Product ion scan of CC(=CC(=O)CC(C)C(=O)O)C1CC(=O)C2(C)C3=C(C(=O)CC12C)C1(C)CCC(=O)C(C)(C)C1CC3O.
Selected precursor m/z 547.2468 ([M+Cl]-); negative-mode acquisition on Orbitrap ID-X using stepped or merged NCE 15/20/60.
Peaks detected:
mz 493.259 | intensity 100
mz 149.060 | intensity 89
mz 511.270 | intensity 62
mz 285.185 | intensity 28
mz 147.081 | intensity 25
mz 301.180 | intensity 20
mz 547.248 | intensity 19
mz 97.065 | intensity 16
mz 187.112 | intensity 15
mz 313.142 | intensity 13
mz 283.169 | intensity 11
mz 247.134 | intensity 11
